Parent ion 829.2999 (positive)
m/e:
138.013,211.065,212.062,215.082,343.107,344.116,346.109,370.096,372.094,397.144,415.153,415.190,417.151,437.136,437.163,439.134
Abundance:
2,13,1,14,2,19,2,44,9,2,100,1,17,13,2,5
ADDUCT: [2M+H]+
FORMULA: C21H23ClN4O3
FRAGMENTS: 415.153 C21H24ClN4O3+, 344.116 C18H19ClN3O2+, 215.082 C12H11N2O2+
SMILES: CCNC(=O)c1ccc(Cl)cc1NCC(=O)N1c2ccccc2NC(=O)CC1C
INSTRUMENT: Bruker timsTOF Pro 2
COLLISION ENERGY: 40 eV
CCS: 274.2
